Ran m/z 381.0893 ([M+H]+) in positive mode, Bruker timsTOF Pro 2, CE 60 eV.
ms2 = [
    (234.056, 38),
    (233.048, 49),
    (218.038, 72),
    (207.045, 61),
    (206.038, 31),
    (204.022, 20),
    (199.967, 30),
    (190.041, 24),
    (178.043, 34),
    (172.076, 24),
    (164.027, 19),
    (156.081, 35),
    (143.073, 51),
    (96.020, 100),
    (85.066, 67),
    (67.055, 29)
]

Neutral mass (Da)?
380.0807
Precursor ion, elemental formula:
C17H19Cl2N4O2+
Note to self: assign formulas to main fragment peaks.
178.043 C10H9ClN+, 96.020 C3H2N3O+, 85.066 C5H9O+
Which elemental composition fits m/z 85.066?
C5H9O+
Name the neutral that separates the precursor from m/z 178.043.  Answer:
C7H10ClN3O2
Which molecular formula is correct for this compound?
C17H18Cl2N4O2
Ring/double-bond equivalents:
10
Detected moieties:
amide, benzene ring, aryl chloride
Q: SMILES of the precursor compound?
O=C(c1cn(C2CCOCC2)nn1)N1CCCc2c(Cl)cc(Cl)cc21
